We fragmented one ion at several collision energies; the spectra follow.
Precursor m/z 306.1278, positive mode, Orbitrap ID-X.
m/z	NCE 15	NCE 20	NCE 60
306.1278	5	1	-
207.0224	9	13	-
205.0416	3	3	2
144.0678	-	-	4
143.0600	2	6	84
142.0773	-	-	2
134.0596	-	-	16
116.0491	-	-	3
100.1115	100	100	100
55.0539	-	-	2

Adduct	[M+H]+
Formula	C15H19N3O2S
Smiles	CC1CCN(S(=O)(=O)Nc2cccc3cccnc23)CC1
